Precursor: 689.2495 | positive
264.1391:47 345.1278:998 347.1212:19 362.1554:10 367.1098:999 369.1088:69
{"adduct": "[2M+H]+", "formula": "C18H20N2O3S", "precursor_ion": "C36H41N4O6S2+", "fragments": "264.1391 C18H18NO+", "rdbe": "10", "smiles": "NS(=O)(=O)Cc1cccc(NC(=O)C2CCCc3ccccc32)c1", "instrument": "Bruker timsTOF Pro 2", "collision_energy": "20 eV"}
